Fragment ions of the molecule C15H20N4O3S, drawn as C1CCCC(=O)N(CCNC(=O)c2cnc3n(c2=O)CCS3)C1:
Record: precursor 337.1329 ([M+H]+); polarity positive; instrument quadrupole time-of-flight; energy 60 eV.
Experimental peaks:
69.0701: I = 59 (C5H9+);
86.0059: I = 217;
95.0855: I = 23 (C7H11+);
96.0805: I = 30 (C6H10N+);
98.0603: I = 95 (C5H8NO+);
112.1126: I = 118 (C7H14N+);
113.0171: I = 355 (C4H5N2S+);
121.0398: I = 42 (C6H5N2O+);
139.1234: I = 43 (C8H15N2+);
140.1075: I = 1000 (C8H14NO+);
180.0237: I = 310 (C7H6N3OS+);
181.0073: I = 491 (C7H5N2O2S+);
183.0040: I = 39;
224.0503: I = 40 (C9H10N3O2S+)
CCS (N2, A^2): 179.2
